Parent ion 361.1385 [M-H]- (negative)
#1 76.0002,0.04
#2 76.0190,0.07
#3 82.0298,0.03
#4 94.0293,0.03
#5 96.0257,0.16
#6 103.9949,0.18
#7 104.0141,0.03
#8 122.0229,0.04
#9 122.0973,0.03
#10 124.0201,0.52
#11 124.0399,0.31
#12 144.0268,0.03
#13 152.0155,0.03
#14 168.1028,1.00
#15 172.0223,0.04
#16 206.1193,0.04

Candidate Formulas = C16H21F3N2O4 (+1.2 ppm), C12H20F2N8OS (+2.5 ppm), C19H20F6 (-3.2 ppm), C21H27ClOS (-3.7 ppm); 91 CHNOPSFCl formulas within 10 ppm
Formula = C16H21F3N2O4
Fragments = 168.1028 C9H14NO2-; 124.0399 C6H6NO2-; 124.0201 C6H3FNO-; 103.9949 C3F2NO-; 76.0190 C5H2N-
Groups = carboxylic acid, amide, lactam, pyrrolidine, trifluoromethyl
Smiles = O=C(O)C1CC2CCCCC2N1C(=O)C1CC(=O)N(CC(F)(F)F)C1
Instrument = Bruker timsTOF Pro 2
Collision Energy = 60 eV
Ccs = 184.1
